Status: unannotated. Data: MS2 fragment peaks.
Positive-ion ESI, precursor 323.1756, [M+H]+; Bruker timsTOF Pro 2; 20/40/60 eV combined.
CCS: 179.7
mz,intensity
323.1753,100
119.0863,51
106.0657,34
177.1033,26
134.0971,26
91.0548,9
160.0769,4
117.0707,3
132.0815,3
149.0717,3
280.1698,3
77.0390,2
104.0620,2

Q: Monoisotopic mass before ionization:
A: 322.1681
Q: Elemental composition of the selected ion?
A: C20H23N2O2+
Q: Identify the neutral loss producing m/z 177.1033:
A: C10H10O
Q: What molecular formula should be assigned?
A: C20H22N2O2
Q: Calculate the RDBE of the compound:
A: 11
Q: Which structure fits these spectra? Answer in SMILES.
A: Cc1ccc(C)c(CC(=O)N2CCCc3c(C(N)=O)cccc32)c1
